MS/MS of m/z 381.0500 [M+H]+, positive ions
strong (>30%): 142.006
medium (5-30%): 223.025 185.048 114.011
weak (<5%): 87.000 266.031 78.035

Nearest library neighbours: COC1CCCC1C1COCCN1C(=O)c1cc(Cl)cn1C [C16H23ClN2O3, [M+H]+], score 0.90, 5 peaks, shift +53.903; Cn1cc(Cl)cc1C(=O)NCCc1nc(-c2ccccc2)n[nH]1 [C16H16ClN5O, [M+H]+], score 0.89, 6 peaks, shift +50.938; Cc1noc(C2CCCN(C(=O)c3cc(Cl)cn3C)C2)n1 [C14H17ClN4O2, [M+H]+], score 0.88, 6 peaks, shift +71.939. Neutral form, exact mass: 380.0419. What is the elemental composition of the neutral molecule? C14H13Cl2F3N4O. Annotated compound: 4-chloro-N-(2-{[3-chloro-5-(trifluoromethyl)pyridin-2-yl]amino}ethyl)-1-methyl-1H-pyrrole-2-carboxamide. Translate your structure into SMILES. Cn1cc(Cl)cc1C(=O)NCCNc1ncc(C(F)(F)F)cc1Cl. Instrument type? Bruker timsTOF Pro 2. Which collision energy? 40 eV. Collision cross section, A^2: 183.9.
